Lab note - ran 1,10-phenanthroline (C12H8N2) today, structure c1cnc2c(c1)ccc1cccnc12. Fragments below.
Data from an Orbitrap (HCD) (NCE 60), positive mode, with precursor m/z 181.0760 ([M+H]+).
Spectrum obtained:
HIGH, > 30 %: [181.076]
MID, 5–30 %: [154.065 / 179.061]
LOW, ≤ 5 %: [127.054 / 155.060]
